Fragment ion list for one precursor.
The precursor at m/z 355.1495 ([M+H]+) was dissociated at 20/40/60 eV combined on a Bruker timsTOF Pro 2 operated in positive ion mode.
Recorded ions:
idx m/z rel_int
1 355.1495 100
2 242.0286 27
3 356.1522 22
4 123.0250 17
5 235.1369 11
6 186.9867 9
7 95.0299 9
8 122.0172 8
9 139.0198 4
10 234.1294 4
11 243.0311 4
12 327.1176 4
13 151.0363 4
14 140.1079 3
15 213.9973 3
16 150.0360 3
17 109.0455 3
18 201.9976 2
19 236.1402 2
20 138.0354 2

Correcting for [M+H]+, the parent compound comes out at 355.1495 - 1.0073 = 354.1422 Da.
75 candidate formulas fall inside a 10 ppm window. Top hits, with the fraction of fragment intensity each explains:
C17H21ClF2N4 -0.2 ppm, 77%
C15H17F3N6O +1.8 ppm, 72%
C17H23FN2O3S +2.5 ppm, 79%
Fragment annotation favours C17H23FN2O3S, with a +2.5 ppm error and RDBE of 7.
How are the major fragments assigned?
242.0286 C10H9FNO3S+, loss of C7H15N
186.9867 C7H4FO3S+, loss of C10H20N2
123.0250 C7H4FO+, loss of C10H20N2O2S
122.0172 C7H3FO+, loss of C10H21N2O2S
95.0299 C6H4F+, loss of C11H20N2O3S
These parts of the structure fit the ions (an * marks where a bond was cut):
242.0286 *C(=O)c1ccc(F)c(S(=O)(=O)N2CCC2)c1
186.9867 *C(=O)c1ccc(F)c(S(*)(=O)=O)c1
123.0250 *C(=O)c1ccc(F)c(*)c1
122.0172 *C(=O)c1ccc(F)c(*)c1
Final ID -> C1CCN1S(=O)(=O)c1cc(C(=O)N2CCCCCCC2)ccc1F | C17H23FN2O3S
